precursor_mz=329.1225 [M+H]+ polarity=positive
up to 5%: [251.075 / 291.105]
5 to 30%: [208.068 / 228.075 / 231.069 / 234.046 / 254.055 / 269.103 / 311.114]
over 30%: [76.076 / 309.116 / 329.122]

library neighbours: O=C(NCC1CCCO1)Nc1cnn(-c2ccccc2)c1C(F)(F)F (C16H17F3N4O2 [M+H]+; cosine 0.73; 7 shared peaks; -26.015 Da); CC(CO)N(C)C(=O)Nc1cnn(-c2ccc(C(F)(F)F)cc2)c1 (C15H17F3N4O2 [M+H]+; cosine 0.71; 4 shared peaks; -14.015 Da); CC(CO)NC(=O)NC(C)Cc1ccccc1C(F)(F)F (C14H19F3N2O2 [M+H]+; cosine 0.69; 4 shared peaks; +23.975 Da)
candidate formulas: C14H15F3N4O2 (+1.6 ppm), C11H25ClN4OS2 (-1.9 ppm), C14H24ClF2O2P (-5.6 ppm), C14H27Cl2O2P (+8.1 ppm), C14H21ClN4OS (+8.4 ppm); 61 CHNOPSFCl formulas within 10 ppm
formula: C14H15F3N4O2
fragments: 311.114 C14H14F3N4O+; 309.116 C14H15F2N4O2+; 269.103 C14H13N4O2+; 254.055 C11H7F3N3O+; 231.069 C8H9F2N4O2+; 228.075 C10H9F3N3+; 208.068 C10H8F2N3+; 76.076 C3H10NO+
smiles: CC(CO)NC(=O)Nc1cnn(-c2ccccc2)c1C(F)(F)F
name: 3-[(2S)-1-hydroxypropan-2-yl]-1-[1-phenyl-5-(trifluoromethyl)-1H-pyrazol-4-yl]urea
instrument: Bruker timsTOF Pro 2
collision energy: 20 eV
ccs: 170.3
